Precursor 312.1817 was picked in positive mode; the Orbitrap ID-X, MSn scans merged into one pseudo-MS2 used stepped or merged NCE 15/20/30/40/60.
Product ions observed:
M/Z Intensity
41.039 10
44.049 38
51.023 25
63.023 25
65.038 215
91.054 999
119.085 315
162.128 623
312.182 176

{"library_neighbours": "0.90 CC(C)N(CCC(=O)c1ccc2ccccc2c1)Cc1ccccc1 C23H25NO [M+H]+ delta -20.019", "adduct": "[M+H]+", "candidate_formulas": "C17H21N5O (-0.6 ppm), C17H29NS2 (+0.9 ppm), C9H25N7O3S (+1.5 ppm), C9H23ClFN9 (-1.5 ppm); 10 CHNOPSFCl formulas within 5 ppm", "formula": "C17H21N5O", "fragments": "162.128 C11H16N+; 119.085 C9H11+; 91.054 C7H7+; 65.038 C5H5+; 44.049 C2H6N+", "diagnostic_ions": "91.054 = benzyl/tropylium", "groups": "tertiary amine, benzene ring", "smiles": "CC(CN(C)Cc1nnc2c(=O)n(C)ccn12)c1ccccc1"}
